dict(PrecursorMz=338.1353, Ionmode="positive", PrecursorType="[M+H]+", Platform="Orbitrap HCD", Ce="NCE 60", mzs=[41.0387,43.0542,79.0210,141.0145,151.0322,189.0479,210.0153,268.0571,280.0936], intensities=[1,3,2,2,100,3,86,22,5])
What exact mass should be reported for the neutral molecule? 337.1283
Report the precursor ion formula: C16H24N3OS2+
Key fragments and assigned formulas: 280.0936 C13H18N3S2+; 268.0571 C11H14N3OS2+; 210.0153 C8H8N3S2+; 189.0479 C10H9N2S+
Fragment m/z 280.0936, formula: C13H18N3S2+
Neutral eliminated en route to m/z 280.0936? C3H6O
What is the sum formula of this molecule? C16H23N3OS2
What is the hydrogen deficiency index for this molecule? 7
Substructures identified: aniline nitrogen, thioether, thiophene, pyrimidine
Compound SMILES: CC(C)CCSc1nc(N)c2c3c(sc2n1)COC(C)(C)C3
